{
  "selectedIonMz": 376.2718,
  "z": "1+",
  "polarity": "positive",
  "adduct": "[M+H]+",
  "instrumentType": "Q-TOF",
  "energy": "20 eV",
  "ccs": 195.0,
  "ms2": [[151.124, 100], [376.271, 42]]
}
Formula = C20H33N5O2
Fragments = 151.124 C9H15N2+
Smiles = C1COCCC1C(NCc1cn(C)nc1C(C)(C)C)c1nc(C(C)C)no1
